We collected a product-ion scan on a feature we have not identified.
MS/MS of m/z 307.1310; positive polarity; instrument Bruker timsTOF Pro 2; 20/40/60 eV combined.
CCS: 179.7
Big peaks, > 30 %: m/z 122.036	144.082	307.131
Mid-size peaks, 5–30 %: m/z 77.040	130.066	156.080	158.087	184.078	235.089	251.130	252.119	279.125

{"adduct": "[M+H]+", "formula": "C16H14N6O", "name": "5-cyclopropyl-1-phenyl-N-(pyrimidin-5-yl)-1H-1,2,3-triazole-4-carboxamide", "smiles": "O=C(Nc1cncnc1)c1nnn(-c2ccccc2)c1C1CC1"}
